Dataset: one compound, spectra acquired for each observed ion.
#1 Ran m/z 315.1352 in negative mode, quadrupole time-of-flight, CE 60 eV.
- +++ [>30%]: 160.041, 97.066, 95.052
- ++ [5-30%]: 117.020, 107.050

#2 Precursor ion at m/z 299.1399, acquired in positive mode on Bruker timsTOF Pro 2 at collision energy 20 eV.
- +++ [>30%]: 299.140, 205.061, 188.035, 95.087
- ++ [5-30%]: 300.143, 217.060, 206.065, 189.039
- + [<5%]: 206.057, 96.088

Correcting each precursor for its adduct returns 316.1425 from 315.1352 as [M-H]-, 316.1432 from 299.1399 as [M+H-H2O]+.
Formula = C17H20N2O4
Fragments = from the [M-H]- precursor, 160.041 C9H6NO2-; 107.050 C7H7O-; 97.066 C6H9O-; 95.052 C6H7O-
Smiles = O=C1c2ccc(C(=O)NCC3CCCCC3O)cc2C(=O)N1C
